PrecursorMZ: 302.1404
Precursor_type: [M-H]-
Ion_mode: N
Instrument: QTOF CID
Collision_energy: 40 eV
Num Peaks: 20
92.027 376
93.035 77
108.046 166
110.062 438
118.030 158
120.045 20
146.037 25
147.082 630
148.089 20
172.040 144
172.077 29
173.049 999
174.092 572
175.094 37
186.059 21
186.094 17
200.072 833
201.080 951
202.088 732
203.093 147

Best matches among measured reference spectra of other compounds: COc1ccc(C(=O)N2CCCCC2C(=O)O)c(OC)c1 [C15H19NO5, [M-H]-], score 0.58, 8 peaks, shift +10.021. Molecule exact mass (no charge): 303.1471. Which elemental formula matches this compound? C17H21NO4. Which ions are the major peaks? 202.088 C12H12NO2-; 201.080 C12H11NO2-; 200.072 C12H10NO2-; 173.049 C10H7NO2-; 147.082 C10H11O-. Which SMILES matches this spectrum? O=C(O)C1CCCCN1C(=O)c1ccc(OCC2CC2)cc1.
